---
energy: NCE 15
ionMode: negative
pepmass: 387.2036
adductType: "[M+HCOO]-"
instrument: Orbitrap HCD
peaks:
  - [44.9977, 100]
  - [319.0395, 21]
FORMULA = C19H26N4O2
SMILES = CCCCOc1ccc(NC(=O)NCc2cc(C3CC3)n(C)n2)cc1
